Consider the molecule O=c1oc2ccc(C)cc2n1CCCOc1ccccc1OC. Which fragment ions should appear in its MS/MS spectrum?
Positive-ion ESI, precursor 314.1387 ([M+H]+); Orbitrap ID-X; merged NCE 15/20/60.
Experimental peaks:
| m/z | rel. int. | ion |
|---|---|---|
| 190.086 | 100 | C11H12NO2+ |
| 162.055 | 13 | C9H8NO2+ |
| 91.054 | 9 | C7H7+ |
| 118.065 | 7 | C8H8N+ |
| 109.064 | 5 | C7H9O+ |
